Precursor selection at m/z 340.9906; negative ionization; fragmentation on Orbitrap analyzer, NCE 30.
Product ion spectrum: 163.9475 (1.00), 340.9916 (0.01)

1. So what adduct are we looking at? [M-H]-
2. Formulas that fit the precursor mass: C13HClF2N8 (-0.6 ppm), C14H9Cl2FN2O3 (+1.3 ppm), C7H17Cl2N2O5PS (+1.7 ppm); 65 CHNOPSFCl formulas within 5 ppm
3. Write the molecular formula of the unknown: C14H9Cl2FN2O3
4. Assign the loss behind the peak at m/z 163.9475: C9H7NO3
5. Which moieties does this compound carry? ester, amide, methoxy, benzene ring, pyridine, aryl fluoride, aryl chloride
6. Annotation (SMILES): COC(=O)c1cccc(NC(=O)c2cc(F)c(Cl)nc2Cl)c1
